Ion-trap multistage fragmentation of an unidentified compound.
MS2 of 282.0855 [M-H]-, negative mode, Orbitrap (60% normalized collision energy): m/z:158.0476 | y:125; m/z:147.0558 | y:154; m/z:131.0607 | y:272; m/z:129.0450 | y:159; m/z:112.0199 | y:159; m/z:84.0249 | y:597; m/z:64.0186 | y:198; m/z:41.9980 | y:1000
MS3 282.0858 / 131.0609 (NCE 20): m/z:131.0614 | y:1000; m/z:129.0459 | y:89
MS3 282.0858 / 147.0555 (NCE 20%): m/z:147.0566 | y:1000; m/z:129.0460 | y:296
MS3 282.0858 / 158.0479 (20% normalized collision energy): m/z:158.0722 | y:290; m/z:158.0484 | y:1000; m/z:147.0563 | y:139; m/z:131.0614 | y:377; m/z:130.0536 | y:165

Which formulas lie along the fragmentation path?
C13H11F3N3O-, minus C5H4F3NO gives C8H7N2-
C13H11F3N3O-, minus C4H5F3N gives C9H6N2O-
1. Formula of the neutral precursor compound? C13H12F3N3O
2. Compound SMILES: O=C(Cc1c[nH]c2ncccc12)N1CC(C(F)(F)F)C1
